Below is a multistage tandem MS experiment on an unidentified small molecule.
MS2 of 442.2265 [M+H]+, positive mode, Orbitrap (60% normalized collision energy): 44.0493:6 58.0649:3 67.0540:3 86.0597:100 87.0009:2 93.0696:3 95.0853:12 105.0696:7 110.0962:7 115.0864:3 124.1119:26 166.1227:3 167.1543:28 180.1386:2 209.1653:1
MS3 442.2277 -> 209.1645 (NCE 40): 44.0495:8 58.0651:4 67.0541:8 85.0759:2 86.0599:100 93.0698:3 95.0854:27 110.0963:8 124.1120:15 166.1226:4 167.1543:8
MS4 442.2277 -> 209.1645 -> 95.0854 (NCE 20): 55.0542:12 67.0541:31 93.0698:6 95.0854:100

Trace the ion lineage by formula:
C23H32N5O2S+ -(C11H11N3OS)-> C12H21N2O+ -(C5H10N2O)-> C7H11+
FORMULA	C23H31N5O2S
SMILES	s1c(CN2CCN(C(C)=O)C3(CCCCC3)C2)nnc1C(=O)NCc1ccc(C)cc1
